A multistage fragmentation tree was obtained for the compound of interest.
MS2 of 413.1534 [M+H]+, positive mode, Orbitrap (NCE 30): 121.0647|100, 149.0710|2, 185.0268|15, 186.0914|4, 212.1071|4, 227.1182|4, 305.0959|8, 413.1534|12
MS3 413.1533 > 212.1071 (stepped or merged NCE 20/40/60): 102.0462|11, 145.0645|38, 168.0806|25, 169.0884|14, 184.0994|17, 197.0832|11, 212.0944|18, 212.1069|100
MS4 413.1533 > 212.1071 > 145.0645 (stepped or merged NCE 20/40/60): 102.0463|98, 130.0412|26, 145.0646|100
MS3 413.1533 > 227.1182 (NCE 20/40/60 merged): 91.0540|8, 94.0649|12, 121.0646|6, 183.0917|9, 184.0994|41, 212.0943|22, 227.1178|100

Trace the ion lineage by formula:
C22H25N2O4S+ -(C8H11NO3S)-> C14H14NO+ -(C4H5N)-> C10H9O+
C22H25N2O4S+ -(C8H10O3S)-> C14H15N2O+
Question: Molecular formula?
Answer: C22H24N2O4S
Question: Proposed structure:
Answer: COc1ccc(C2c3cccn3CCN2S(=O)(=O)c2ccc(OC)c(C)c2)cc1
Question: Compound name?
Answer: 2-(4-methoxy-3-methylbenzenesulfonyl)-1-(4-methoxyphenyl)-1H,2H,3H,4H-pyrrolo[1,2-a]pyrazine
